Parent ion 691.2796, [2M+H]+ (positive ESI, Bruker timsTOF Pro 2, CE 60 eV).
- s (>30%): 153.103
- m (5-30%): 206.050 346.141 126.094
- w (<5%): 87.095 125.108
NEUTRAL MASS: 345.1356
FORMULA: C17H20ClN5O
FRAGMENTS: 153.103 C8H13N2O+, 125.108 C7H13N2+
GROUPS: lactam; tertiary amine; benzene ring; piperidine; aryl chloride
SMILES: Cn1c(CN2CCCC3C(=O)NCC32)nnc1-c1ccc(Cl)cc1
